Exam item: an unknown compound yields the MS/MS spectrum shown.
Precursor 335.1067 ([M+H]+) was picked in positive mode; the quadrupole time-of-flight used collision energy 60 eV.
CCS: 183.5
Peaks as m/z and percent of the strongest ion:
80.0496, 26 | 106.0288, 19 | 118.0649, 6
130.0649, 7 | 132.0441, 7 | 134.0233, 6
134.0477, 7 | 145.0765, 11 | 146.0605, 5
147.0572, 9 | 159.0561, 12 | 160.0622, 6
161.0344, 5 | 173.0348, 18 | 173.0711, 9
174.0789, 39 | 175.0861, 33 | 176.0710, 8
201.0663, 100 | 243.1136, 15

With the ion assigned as [M+H]+, the free molecule has mass 335.1067 - 1.0073 = 334.0994.
Taking C16H18N2O4S from the 88 candidates at 10 ppm (+2.1 ppm error, RDBE 9).
Which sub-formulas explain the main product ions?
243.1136 C14H15N2O2+, loss of C2H4O2S
201.0663 C11H9N2O2+, loss of C5H10O2S
175.0861 C10H11N2O+, loss of C6H8O3S
174.0789 C10H10N2O+, loss of C6H9O3S
173.0711 C10H9N2O+, loss of C6H10O3S
173.0348 C9H5N2O2+, loss of C7H14O2S
159.0561 C9H7N2O+, loss of C7H12O3S
145.0765 C9H9N2+, loss of C7H10O4S
80.0496 C5H6N+, loss of C11H13NO4S
Each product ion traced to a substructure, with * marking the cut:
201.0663 *C(=O)Nc1ccc2nc(C3CC3)oc2c1
175.0861 *Nc1ccc2nc(C3CC3)oc2c1
174.0789 *Nc1ccc2nc(C3CC3)oc2c1
173.0711 *Nc1ccc2nc(C3CC3)oc2c1
The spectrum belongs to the C16H18N2O4S compound O=C(CC1CCS(=O)(=O)C1)Nc1ccc2nc(C3CC3)oc2c1.
